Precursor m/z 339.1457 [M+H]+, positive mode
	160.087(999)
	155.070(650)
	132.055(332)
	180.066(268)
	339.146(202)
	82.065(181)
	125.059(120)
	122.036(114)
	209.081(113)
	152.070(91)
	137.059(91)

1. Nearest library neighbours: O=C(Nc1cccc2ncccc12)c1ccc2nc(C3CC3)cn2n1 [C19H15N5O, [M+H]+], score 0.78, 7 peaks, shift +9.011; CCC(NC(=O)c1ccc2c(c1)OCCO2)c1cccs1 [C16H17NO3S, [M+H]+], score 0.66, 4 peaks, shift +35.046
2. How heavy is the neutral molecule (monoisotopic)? 338.1379
3. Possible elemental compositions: C18H18N4O3 (+1.6 ppm), C15H19FN4O4 (-1.8 ppm), C10H22F4N4O2S (-4.5 ppm), C12H19N8O2P (+4.6 ppm); 26 CHNOPSFCl formulas within 5 ppm
4. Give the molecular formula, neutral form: C18H18N4O3
5. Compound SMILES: COc1cc(NC(=O)c2ccc3nc(C4CC4)cn3n2)cc(OC)c1
6. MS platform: Orbitrap ID-X
7. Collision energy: 45% (normalized)
